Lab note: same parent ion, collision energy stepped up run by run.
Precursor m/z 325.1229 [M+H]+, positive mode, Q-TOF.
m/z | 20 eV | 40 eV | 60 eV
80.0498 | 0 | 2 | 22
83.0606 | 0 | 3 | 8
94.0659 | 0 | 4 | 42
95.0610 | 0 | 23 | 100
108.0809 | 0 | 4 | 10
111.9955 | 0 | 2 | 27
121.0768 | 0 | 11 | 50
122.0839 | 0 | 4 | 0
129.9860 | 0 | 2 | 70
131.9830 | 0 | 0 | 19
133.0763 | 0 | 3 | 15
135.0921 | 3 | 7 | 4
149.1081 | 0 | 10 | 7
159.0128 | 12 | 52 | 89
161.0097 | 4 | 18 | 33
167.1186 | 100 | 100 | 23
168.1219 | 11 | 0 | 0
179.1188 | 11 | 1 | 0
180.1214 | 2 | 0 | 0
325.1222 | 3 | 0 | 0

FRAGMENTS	179.1188 C10H15N2O+, 167.1186 C9H15N2O+, 159.0128 C6H5ClFN2+, 133.0763 C8H9N2+, 129.9860 C5H2ClFN+, 80.0498 C5H6N+
FORMULA	C15H18ClFN4O
SMILES	Cn1cc(C2OCCCC2CNc2ncc(Cl)cc2F)cn1
NAME	5-chloro-3-fluoro-N-{[(2R,3S)-2-(1-methyl-1H-pyrazol-4-yl)oxan-3-yl]methyl}pyridin-2-amine
